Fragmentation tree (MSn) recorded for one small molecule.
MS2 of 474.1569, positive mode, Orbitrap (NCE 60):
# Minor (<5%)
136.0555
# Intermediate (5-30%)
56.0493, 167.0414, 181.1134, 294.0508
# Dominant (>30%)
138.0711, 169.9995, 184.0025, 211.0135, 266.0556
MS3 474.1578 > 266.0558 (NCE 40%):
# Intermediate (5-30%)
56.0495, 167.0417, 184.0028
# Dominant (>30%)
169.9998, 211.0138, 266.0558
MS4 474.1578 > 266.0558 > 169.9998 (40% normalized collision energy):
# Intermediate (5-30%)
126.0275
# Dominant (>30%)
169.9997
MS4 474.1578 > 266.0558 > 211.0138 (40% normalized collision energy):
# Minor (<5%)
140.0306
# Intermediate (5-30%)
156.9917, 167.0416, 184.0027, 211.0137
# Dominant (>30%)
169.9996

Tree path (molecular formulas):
C23H23F3N5OS+ -(C11H13FN2O)-> C12H10F2N3S+ -(C3H5N)-> C9H5F2N2S+
PRECURSOR_TYPE: [M+H]+
Give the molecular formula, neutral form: C23H22F3N5OS
SMILES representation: CCc1nc2sc(C(c3ccc(F)c(F)c3)N3CCN(c4ccc(F)cc4)CC3)c(O)n2n1
